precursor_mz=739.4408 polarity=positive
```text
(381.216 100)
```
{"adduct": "[2M+Na]+", "formula": "C21H30N2O3", "fragments": "381.216 C21H30N2NaO3+", "instrument": "Bruker timsTOF Pro 2", "collision_energy": "stepped 20/40/60 eV", "ccs": "285.2"}
